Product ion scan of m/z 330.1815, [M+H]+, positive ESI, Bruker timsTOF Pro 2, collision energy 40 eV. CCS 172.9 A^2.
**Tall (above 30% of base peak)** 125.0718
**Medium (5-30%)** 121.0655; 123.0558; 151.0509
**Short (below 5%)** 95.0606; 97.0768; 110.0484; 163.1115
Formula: C18H23N3O3
Smiles: COc1ccc(CC(C)CNC(=O)Nc2cccn(C)c2=O)cc1
Name: 3-{2-[(4-methoxyphenyl)methyl]propyl}-1-(1-methyl-2-oxo-1,2-dihydropyridin-3-yl)urea
